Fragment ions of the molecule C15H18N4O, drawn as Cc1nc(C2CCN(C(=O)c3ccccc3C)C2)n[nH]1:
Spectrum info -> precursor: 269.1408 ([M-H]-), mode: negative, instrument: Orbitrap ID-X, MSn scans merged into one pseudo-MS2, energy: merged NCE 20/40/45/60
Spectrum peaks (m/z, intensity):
≤ 5 %	95.049	41.014	66.010
5–30 %	66.035	151.099	134.072	108.057	121.065
> 30 %	122.072	269.141
